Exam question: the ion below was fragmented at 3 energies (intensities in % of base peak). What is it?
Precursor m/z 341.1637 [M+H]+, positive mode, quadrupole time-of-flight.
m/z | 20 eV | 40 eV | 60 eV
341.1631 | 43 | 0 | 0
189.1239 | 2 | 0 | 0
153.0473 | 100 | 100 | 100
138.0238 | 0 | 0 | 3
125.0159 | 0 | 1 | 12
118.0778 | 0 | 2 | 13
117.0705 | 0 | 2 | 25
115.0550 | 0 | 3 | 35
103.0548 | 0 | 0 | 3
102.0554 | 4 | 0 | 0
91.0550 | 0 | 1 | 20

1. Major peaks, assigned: 153.0473 C9H10Cl+, 125.0159 C7H6Cl+, 118.0778 C9H10+, 117.0705 C9H9+, 115.0550 C9H7+, 91.0550 C7H7+
2. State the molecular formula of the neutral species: C17H25ClN2O3
3. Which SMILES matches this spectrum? Cc1cc(Cl)cc(C)c1CN1CCOC(CN(C)CC(=O)O)C1
4. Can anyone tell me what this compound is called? 2-[({4-[(4-chloro-2,6-dimethylphenyl)methyl]morpholin-2-yl}methyl)(methyl)amino]acetic acid
